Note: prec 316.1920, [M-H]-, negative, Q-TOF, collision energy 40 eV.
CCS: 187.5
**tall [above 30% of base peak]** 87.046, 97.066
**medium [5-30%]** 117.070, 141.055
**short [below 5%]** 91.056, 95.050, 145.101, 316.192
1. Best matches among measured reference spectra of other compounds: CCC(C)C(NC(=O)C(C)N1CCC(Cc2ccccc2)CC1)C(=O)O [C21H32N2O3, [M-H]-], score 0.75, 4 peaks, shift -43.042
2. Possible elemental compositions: C19H27NO3 (+0.6 ppm), C9H25F2N7O3 (+1.8 ppm), C15H23N7O (+9.0 ppm); 12 CHNOPSFCl formulas within 10 ppm
3. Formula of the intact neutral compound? C19H27NO3
4. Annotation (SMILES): CC(C)(CCC(=O)O)C(=O)N1CCC(Cc2ccccc2)CC1
